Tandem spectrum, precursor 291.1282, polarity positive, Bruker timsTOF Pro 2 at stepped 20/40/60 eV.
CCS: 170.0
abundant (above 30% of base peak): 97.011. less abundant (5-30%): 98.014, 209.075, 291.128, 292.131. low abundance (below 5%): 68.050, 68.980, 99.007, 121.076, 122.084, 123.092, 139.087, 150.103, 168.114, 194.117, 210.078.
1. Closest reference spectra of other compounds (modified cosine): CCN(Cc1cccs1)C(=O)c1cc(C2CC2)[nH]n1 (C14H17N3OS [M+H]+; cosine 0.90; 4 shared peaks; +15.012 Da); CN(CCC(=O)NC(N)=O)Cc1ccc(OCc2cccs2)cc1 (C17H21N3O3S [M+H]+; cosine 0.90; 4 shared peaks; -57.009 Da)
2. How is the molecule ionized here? [M+H]+
3. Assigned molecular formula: C14H18N4OS
4. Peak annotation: 209.075 C10H13N2OS+; 97.011 C5H5S+
5. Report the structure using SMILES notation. Cc1cnn(C2CN(CC(=O)NCc3cccs3)C2)c1
